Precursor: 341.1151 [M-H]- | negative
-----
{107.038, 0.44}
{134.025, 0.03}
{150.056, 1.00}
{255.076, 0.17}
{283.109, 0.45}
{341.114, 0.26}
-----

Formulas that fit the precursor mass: C14H25F2O3PS (-1.8 ppm), C18H18N2O5 (+2.4 ppm), C10H20ClF5N4O (-6.4 ppm); 75 CHNOPSFCl formulas within 10 ppm
Empirical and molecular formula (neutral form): C18H18N2O5
SMILES: CC(=O)Nc1ccc(OCC(=O)Nc2ccc3c(c2)OCCO3)cc1
Instrument: Bruker timsTOF Pro 2
CE: stepped 20/40/60 eV
CCS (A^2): 190.2
